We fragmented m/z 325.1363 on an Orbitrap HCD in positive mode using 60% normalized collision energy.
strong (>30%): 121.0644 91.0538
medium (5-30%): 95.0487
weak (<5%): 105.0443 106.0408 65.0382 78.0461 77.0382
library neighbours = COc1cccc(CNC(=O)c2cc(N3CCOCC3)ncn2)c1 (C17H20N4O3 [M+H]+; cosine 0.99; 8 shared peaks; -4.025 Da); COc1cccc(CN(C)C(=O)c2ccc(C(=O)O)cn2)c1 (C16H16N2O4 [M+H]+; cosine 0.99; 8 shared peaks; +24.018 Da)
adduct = [M+H]+
formula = C19H20N2OS
fragments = 121.0644 C8H9O+; 95.0487 C6H7O+; 91.0538 C7H7+
rdbe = 11
smiles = COc1ccccc1CSc1nc2c(cc1C#N)CCCCC2
